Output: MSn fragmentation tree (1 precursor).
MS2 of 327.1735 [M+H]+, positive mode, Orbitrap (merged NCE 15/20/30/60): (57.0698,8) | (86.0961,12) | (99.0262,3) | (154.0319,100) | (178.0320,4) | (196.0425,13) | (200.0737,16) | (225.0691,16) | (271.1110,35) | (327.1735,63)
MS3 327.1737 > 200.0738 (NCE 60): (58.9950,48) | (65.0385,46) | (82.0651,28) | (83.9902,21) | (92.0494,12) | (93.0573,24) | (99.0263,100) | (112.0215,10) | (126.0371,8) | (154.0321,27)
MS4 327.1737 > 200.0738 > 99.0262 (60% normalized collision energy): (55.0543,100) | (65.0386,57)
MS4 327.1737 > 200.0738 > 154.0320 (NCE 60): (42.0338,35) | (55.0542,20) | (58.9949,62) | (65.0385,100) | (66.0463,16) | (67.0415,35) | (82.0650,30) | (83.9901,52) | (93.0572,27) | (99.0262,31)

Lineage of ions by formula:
C16H27N2O3S+ -(C7H13NO)-> C9H14NO2S+ -(C2H6O)-> C7H8NOS+
Q: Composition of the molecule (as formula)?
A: C16H26N2O3S
Q: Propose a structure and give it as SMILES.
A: N(C(=O)CCNC(C)(C)C)c1sc(CC)cc1C(=O)OCC
